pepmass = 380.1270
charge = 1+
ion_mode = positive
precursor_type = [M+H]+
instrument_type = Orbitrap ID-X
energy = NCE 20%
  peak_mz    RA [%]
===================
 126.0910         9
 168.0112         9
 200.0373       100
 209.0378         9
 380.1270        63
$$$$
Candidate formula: C17H21N3O5S. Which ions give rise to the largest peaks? 209.0378 C9H9N2O2S+; 200.0373 C8H10NO3S+; 168.0112 C7H6NO2S+. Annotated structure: COC(=O)CN1N=C(C(=O)N2CCCCCC2)S(=O)(=O)c2ccccc21. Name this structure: METHYL [3-(1-AZEPANYLCARBONYL)-4,4-DIOXIDO-1H-4,1,2-BENZOTHIADIAZIN-1-YL]ACETATE.
